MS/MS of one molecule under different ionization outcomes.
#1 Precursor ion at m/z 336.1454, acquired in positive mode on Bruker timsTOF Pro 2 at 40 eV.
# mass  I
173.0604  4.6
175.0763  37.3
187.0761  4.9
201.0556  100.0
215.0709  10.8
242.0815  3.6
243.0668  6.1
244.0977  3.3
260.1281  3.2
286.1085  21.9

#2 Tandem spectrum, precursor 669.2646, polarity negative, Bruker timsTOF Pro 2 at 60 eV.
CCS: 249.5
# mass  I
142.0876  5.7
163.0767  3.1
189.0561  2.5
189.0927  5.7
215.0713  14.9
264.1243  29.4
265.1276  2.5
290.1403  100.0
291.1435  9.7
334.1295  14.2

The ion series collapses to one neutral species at 335.1381 from 336.1454 as [M+H]+, 335.1359 from 669.2646 as [2M-H]-.
Formula	C17H21NO6
Fragments	from the [M+H]+ precursor, 286.1085 C16H16NO4+, 243.0668 C14H11O4+, 215.0709 C13H11O3+, 201.0556 C12H9O3+, 175.0763 C11H11O2+
Smiles	COCCN1C(=O)CCC(C(=O)O)C1c1cccc2c1OCCO2
